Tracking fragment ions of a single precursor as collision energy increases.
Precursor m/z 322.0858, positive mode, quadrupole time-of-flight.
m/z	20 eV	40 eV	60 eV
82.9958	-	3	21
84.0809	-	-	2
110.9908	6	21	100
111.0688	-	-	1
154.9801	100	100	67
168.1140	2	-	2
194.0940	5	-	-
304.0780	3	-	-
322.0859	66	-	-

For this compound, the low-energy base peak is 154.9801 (C6H3O3S+) and the high-energy base peak is 110.9908 (C5H3OS+).
adduct: [M+H]+
fragments: 154.9801 C6H3O3S+, 110.9908 C5H3OS+, 82.9958 C4H3S+
formula: C14H15N3O4S
smiles: Cc1noc(C2CCN(C(=O)c3ccc(C(=O)O)s3)CC2)n1
